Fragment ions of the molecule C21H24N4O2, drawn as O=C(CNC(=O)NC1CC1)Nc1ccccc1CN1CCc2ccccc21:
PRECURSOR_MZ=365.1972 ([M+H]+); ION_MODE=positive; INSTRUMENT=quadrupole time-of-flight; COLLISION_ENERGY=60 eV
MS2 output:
m/z, Intensity, ion
77.040, 2, C6H5+
91.055, 7, C7H7+
106.066, 100, C7H8N+
118.066, 16, C8H8N+
132.045, 48, C8H6NO+
134.061, 3, C8H8NO+
